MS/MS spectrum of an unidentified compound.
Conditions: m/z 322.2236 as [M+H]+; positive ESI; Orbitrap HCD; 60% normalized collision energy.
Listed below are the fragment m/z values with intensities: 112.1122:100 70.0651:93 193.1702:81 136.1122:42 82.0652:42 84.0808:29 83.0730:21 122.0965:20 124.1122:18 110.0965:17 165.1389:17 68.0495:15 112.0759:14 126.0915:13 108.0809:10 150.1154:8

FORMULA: C16H27N5O2
SMILES: CC(C)N1CCCC(N2CCCC(n3cc(CO)nn3)C2)C1=O
